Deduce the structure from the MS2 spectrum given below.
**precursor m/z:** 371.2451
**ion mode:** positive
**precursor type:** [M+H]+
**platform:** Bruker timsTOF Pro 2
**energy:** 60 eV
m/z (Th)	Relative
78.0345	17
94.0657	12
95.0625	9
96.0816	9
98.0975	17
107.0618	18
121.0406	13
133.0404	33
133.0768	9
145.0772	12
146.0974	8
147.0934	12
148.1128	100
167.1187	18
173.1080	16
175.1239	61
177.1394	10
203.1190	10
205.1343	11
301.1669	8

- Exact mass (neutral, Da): 370.2369
- What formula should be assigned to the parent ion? C21H31N4O2+
- Peak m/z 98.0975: C6H12N+
- Top-ranked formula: C21H30N4O2
- What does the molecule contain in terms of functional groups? amide, lactam, aniline nitrogen, pyridine, piperidine
- Top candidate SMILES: C1CN(C(=O)c2ccnc(N3CCCC(C)C3)c2)CCC12CCN(C)C2=O
